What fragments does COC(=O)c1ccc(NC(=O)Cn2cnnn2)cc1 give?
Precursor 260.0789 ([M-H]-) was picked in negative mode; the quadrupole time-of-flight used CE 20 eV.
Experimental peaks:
91.0428 4
135.0334 13
150.0563 100
175.0518 12
190.0496 4
232.0736 94
